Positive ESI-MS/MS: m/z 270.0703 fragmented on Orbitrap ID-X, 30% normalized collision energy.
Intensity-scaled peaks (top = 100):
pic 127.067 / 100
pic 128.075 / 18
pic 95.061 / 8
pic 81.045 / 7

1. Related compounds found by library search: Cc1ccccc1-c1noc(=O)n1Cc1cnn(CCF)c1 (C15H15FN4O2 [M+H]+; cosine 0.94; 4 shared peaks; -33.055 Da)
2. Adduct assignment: [M+H]+
3. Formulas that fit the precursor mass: C11H12FN3O2S (-1.5 ppm), C8H10F3N3O4 (+2.5 ppm), C13H13ClFNO2 (+4.2 ppm), C12H13FNO3P (+4.9 ppm); 14 CHNOPSFCl formulas within 5 ppm
4. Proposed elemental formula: C11H12FN3O2S
5. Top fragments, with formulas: 128.075 C6H9FN2+; 127.067 C6H8FN2+; 95.061 C5H7N2+; 81.045 C4H5N2+
6. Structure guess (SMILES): O=S(=O)(Cc1cnn(CCF)c1)c1ccccn1
